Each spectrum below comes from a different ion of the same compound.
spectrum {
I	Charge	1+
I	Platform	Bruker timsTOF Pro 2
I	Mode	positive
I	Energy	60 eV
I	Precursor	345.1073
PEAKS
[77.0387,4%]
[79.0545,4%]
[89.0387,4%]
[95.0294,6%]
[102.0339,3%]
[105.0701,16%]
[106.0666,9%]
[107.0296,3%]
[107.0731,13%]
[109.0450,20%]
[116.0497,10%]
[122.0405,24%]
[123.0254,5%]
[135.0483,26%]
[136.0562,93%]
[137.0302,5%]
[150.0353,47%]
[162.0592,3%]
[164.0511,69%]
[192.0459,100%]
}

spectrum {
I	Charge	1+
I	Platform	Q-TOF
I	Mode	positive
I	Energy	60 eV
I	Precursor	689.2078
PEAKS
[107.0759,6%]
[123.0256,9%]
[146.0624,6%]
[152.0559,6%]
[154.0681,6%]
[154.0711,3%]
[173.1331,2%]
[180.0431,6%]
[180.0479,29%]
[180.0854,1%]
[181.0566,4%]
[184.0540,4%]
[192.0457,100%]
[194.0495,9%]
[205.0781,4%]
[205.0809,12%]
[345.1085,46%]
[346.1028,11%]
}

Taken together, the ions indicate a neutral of 344.1000 from 345.1073 as [M+H]+; 344.1003 from 689.2078 as [2M+H]+.
1. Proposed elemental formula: C18H17FN2O2S
2. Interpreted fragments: from the [M+H]+ precursor, 192.0459 C10H7FNO2+, 164.0511 C9H7FNO+, 150.0353 C8H5FNO+, 136.0562 C8H7FN+, 122.0405 C7H5FN+
3. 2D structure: CSc1cccc(N(C)C(=O)c2cc3c(cc2F)NC(=O)CC3)c1
